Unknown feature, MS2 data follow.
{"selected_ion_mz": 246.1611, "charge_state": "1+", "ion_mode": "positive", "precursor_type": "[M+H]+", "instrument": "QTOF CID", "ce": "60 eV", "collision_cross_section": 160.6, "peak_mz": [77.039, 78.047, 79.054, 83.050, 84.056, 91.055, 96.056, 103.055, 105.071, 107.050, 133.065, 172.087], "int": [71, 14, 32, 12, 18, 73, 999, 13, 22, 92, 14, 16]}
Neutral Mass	245.1528
Precursor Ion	C14H20N3O+
Fragments	107.050 C7H7O+; 96.056 C4H6N3+; 91.055 C7H7+; 79.054 C6H7+; 77.039 C6H5+
Diagnostic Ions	77.039 = phenyl
Formula	C14H19N3O
Rdbe	7
Groups	benzene ring
Smiles	Cn1ncnc1COc1ccccc1C(C)(C)C
